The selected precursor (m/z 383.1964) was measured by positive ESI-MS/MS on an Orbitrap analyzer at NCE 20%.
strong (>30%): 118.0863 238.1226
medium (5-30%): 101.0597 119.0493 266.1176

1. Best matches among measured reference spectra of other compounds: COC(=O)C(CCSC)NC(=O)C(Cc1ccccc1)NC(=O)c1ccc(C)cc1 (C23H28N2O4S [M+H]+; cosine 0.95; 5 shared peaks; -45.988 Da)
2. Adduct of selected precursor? [M+H]+
3. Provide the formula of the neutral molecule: C22H26N2O4
4. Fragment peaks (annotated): 266.1176 C17H16NO2+, 238.1226 C16H16NO+, 119.0493 C8H7O+, 118.0863 C5H12NO2+, 101.0597 C5H9O2+
5. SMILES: COC(=O)CCCNC(=O)C(Cc1ccccc1)NC(=O)c1ccc(C)cc1
